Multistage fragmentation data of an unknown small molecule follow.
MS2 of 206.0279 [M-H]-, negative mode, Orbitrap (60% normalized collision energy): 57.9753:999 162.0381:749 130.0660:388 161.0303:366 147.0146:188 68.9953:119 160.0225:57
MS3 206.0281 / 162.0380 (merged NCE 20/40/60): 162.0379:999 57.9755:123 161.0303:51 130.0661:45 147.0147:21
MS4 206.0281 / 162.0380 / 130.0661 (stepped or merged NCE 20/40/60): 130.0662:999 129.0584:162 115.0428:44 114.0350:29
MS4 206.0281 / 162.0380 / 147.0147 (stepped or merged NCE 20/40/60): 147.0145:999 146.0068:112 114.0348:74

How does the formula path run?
C10H8NO2S-, minus CO2 gives C9H8NS-, minus S gives C9H8N-
C10H8NO2S-, minus CO2 gives C9H8NS-, minus CH3 gives C8H5NS-
formula	C10H9NO2S
name	4,6-dimethylthieno[2,3-b]pyridine-2-carboxylic acid
smiles	Cc1cc(C)c2cc(C(=O)O)sc2n1
